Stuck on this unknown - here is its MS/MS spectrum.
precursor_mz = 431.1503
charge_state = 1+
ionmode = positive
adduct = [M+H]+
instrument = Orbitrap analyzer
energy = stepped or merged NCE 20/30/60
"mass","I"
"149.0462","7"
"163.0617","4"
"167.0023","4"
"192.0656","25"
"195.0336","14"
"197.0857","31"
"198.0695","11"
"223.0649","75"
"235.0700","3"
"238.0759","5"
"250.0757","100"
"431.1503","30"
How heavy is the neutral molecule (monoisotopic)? 430.1423
Interpreted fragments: 250.0757 C10H12N5OS+; 238.0759 C9H12N5OS+; 192.0656 C10H10NO3+; 149.0462 C6H5N4O+
Loss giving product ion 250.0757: C9H11NO3
Formula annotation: C19H22N6O4S
Annotation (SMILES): COc1ccc(NC(=O)Cn2nc3nc(N4CCSCC4)ccn3c2=O)cc1OC
Which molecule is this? N-(3,4-DIMETHOXYPHENYL)-2-[3-OXO-7-(THIOMORPHOLIN-4-YL)-2H,3H-[1,2,4]TRIAZOLO[4,3-A]PYRIMIDIN-2-YL]ACETAMIDE
